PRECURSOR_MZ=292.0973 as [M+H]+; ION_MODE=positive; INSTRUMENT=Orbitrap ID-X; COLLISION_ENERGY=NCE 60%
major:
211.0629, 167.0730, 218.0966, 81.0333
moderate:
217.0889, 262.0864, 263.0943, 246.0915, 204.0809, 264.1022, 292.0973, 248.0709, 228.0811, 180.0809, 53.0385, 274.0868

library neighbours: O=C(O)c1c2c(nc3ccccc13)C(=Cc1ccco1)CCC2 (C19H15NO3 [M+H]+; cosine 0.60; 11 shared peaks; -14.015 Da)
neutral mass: 291.0895
candidate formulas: C11H13N7OS (-0.7 ppm), C11H19ClN3O2P (-1.1 ppm), C13H16F3NOS (-1.5 ppm), C18H13NO3 (+1.6 ppm); 18 CHNOPSFCl formulas within 5 ppm
formula: C18H13NO3
neutral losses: CH2O (formaldehyde) to 262.0864
smiles: O=C(O)c1c2c(nc3ccccc13)C(=Cc1ccco1)CC2
